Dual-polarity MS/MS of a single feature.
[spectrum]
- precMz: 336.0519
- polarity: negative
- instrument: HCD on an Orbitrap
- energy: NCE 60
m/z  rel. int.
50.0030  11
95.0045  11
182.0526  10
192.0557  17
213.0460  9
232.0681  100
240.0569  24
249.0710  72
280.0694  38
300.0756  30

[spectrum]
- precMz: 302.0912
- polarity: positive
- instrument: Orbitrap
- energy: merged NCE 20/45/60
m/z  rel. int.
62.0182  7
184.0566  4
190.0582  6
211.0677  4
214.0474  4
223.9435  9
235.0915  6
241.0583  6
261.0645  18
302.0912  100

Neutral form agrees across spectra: 301.0825 from 336.0519 as [M+Cl]-; 301.0839 from 302.0912 as [M+H]+.
FORMULA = C13H11F4N3O
FRAGMENTS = from the [M+Cl]- precursor, 300.0756 C13H10F4N3O-, 280.0694 C13H9F3N3O-, 249.0710 C12H9F2N3O-, 240.0569 C13H7FN3O-, 232.0681 C12H8F2N3-
SMILES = c1(Nc2ccc(OC(F)F)cc2)cc(C(F)F)nc(C)n1
